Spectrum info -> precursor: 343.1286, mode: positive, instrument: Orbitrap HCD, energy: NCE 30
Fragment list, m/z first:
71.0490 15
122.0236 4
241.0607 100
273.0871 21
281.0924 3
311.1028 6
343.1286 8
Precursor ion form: [M+H]+. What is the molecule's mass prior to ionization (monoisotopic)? 342.1216. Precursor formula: C18H19N2O5+. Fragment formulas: 311.1028 C17H15N2O4+; 273.0871 C14H13N2O4+; 241.0607 C13H9N2O3+; 122.0236 C6H4NO2+; 71.0490 C4H7O+. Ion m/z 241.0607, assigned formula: C13H9N2O3+. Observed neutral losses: CH4O (methanol) to 311.1028. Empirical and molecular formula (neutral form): C18H18N2O5. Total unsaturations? 11. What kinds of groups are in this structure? ester; amide; methoxy; benzene ring; pyridine. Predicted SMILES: COC(=O)c1ccccc1NC(=O)c1ccnc(OC2CCOC2)c1.
